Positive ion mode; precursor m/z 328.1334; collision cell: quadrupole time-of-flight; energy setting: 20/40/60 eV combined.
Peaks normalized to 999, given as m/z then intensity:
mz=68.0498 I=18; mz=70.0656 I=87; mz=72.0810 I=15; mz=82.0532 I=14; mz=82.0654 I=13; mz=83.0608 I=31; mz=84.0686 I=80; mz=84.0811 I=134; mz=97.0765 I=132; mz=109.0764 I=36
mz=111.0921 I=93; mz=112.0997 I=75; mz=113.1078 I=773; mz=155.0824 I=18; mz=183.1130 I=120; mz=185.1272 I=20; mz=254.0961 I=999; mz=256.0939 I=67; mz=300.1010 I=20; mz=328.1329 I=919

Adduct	[M+H]+
Formula	C14H21N3O4S
Name	ethyl 2-[4-(pyridine-3-sulfonyl)piperazin-1-yl]propanoate
Smiles	CCOC(=O)C(C)N1CCN(S(=O)(=O)c2cccnc2)CC1
